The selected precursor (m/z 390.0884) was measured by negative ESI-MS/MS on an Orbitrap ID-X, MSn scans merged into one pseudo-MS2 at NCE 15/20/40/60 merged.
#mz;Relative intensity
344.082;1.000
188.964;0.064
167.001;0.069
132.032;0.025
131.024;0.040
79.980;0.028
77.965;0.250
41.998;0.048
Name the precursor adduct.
[M+HCOO]-
Possible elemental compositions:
C16H21Cl2NO3 (+1.0 ppm), C14H17ClFN3O4 (+3.0 ppm), C14H20ClN3O3S (-3.5 ppm), C11H14F2N7O2P (-3.7 ppm); 44 CHNOPSFCl formulas within 5 ppm
Deduce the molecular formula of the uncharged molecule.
C14H20ClN3O3S
Are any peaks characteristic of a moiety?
41.998 = cyanate
Compound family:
Benzene and substituted derivatives / Benzenesulfonamides
Name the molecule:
clopamide
Structure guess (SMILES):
CC1CCCC(C)N1NC(=O)c1ccc(Cl)c(S(N)(=O)=O)c1
